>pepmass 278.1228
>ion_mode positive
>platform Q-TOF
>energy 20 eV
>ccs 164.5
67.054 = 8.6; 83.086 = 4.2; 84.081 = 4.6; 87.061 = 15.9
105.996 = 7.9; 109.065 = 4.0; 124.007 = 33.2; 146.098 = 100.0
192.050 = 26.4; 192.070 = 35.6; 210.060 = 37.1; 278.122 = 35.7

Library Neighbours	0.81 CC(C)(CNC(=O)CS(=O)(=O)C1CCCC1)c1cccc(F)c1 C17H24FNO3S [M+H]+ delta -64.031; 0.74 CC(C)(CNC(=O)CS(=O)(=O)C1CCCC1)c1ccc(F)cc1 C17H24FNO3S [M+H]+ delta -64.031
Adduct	[M+H]+
Formula	C12H20FNO3S
Fragments	210.060 C7H13FNO3S+, 192.070 C7H14NO3S+, 192.050 C7H11FNO2S+, 146.098 C7H13FNO+, 124.007 C2H6NO3S+
Smiles	O=C(CS(=O)(=O)C1CCCC1)NC1CC(CF)C1
